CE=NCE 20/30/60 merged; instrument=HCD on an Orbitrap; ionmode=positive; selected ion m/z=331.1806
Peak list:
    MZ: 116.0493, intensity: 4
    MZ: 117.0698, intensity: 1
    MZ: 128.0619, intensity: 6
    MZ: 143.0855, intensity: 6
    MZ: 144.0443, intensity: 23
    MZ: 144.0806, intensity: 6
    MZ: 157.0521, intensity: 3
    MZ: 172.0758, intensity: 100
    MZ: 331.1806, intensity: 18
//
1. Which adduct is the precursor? [M+H-H2O]+
2. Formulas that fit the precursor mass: C13H26FN6O2P (0.0 ppm), C22H24N2O2 (+0.3 ppm), C12H22F2N8O2 (+1.5 ppm), C15H24N8S (-1.7 ppm), C21H29ClO2 (-4.9 ppm); 22 CHNOPSFCl formulas within 5 ppm
3. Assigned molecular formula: C22H24N2O2
4. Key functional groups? amide, alcohol, benzene ring, indole
5. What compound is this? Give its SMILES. CCn1cc(C(=O)NCC2(C(O)c3ccccc3)CC2)c2ccccc21
